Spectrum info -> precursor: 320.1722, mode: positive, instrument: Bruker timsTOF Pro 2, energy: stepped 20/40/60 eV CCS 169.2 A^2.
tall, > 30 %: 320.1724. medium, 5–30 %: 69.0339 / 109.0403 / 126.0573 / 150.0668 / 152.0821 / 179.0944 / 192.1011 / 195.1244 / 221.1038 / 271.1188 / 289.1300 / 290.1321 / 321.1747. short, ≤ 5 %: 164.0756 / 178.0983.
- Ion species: [M+H]+
- What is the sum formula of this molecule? C15H21N5O3
- Top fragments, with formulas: 289.1300 C14H17N4O3+, 271.1188 C14H15N4O2+, 221.1038 C10H13N4O2+, 195.1244 C9H15N4O+, 152.0821 C7H10N3O+
- Structural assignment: CNC(=O)C1(C(=O)N2CCN(c3nccc(OC)n3)CC2)CC1
